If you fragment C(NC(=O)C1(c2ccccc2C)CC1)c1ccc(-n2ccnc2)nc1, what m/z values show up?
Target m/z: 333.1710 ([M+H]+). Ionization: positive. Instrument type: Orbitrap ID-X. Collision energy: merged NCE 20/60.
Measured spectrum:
Big peaks (30-100%): [159.0791 [C9H9N3+] / 333.1709 [C20H21N4O+]]
Mid-size peaks (5-30%): [81.0696 / 91.0540 [C7H7+] / 131.0603 / 131.0854 [C10H11+] / 132.0680 / 158.0712 [C9H8N3+] / 160.0369 / 173.0824 [C9H9N4+] / 288.1009 [C17H12N4O+]]
Small peaks (0-5%): [79.0539 [C6H7+] / 129.0698 [C10H9+] / 145.0634 [C8H7N3+] / 163.0167]
